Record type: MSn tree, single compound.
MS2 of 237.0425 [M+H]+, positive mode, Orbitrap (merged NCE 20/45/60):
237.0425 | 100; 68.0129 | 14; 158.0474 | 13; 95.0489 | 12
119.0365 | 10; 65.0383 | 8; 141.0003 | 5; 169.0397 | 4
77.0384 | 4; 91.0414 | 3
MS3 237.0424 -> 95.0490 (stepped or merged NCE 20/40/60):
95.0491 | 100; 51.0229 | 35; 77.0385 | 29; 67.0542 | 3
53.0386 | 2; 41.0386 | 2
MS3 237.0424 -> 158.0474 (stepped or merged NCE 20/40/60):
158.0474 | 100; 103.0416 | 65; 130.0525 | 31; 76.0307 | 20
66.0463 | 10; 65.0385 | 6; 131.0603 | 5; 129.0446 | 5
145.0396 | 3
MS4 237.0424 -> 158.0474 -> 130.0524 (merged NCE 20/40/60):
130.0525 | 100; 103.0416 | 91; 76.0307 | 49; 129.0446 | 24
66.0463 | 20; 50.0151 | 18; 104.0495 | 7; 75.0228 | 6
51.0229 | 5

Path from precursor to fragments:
C11H10ClN2O2+ -(C2H4ClO)-> C9H6N2O+ -(CO)-> C8H6N2+
{"formula": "C11H9ClN2O2", "class": "Organoheterocyclic compounds > Diazines > Pyridazines and derivatives", "smiles": "COc1cc(Cl)nn(-c2ccccc2)c1=O"}
